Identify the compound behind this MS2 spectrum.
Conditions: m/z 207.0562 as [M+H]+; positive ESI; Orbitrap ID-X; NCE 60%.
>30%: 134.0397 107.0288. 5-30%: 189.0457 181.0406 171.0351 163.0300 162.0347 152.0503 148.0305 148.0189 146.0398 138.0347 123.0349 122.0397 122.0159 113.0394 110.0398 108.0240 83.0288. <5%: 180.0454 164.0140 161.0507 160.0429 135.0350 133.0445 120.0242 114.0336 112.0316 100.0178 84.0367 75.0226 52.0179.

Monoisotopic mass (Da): 206.0492
Formula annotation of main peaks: 189.0457 C10H6FN2O+, 171.0351 C10H4FN2+, 146.0398 C9H5FN+, 113.0394 C6H6FO+, 107.0288 C7H4F+
m/z 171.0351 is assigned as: C10H4FN2+
Losses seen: H2O (water) to 189.0457; H4O2 (two waters) to 171.0351
Empirical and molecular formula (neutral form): C10H7FN2O2
Give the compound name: 5-FLUORO-2-(1H-PYRAZOL-1-YL)BENZOIC ACID
Structure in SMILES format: O=C(O)c1cc(F)ccc1-n1cccn1
